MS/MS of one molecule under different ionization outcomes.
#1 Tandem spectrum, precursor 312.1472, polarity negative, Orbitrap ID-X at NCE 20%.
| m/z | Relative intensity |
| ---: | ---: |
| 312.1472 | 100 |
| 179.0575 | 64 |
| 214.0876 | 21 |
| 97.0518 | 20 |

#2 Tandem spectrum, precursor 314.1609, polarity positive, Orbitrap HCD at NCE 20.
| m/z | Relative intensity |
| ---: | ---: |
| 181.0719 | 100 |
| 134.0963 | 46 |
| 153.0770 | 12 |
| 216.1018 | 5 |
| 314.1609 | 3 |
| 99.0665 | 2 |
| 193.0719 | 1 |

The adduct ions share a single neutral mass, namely 313.1545 from 312.1472 as [M-H]-, 313.1536 from 314.1609 as [M+H]+.
FORMULA	C16H19N5O2
FRAGMENTS	from the [M+H]+ precursor, 216.1018 C13H14NO2+, 181.0719 C7H9N4O2+, 153.0770 C6H9N4O+, 134.0963 C9H12N+
SMILES	CCc1ccccc1N1CC(C(=O)Nc2n[nH]c(C)n2)CC1=O
